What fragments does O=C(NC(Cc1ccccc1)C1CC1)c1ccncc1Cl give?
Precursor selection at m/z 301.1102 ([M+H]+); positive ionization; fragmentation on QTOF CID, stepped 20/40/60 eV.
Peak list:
301.1110 100
157.0169 82
114.0109 70
78.0342 38
91.0547 33
113.0031 23
CCS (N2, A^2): 173.2
